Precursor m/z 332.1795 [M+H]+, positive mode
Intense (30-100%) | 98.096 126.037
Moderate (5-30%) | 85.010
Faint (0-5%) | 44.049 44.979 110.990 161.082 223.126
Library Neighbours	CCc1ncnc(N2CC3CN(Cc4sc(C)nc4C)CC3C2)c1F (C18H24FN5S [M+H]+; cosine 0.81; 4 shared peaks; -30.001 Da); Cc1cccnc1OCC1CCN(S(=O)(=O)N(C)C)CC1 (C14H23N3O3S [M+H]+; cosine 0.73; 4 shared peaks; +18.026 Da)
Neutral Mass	331.1718
Formula	C18H25N3OS
Rdbe	8
Smiles	O(CC1CCCN(Cc2sc(C)nc2C)C1)c1ccnc(C)c1
Instrument	Orbitrap ID-X
Collision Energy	NCE 60
